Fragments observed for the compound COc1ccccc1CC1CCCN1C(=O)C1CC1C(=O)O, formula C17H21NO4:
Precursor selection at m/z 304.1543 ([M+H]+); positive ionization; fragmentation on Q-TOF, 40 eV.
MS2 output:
strong (>30%): 91.054 121.065
medium (5-30%): 93.070 113.024 124.040 147.081 160.089 175.112 192.138
weak (<5%): 112.040 143.085 146.073 178.087
Ion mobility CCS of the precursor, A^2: 165.6
